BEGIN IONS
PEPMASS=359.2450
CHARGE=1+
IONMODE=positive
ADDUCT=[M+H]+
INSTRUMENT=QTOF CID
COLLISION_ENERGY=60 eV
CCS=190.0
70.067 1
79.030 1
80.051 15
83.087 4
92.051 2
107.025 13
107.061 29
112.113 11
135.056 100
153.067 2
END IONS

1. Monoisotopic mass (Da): 358.2369
2. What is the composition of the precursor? C20H31N4O2+
3. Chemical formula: C20H30N4O2
4. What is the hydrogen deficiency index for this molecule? 8
5. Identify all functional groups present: amide, piperidine, imidazole
6. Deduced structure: CC1(CC(=O)NC2CCN(C(=O)c3c[nH]c(C4CC4)n3)CC2(C)C)CC1
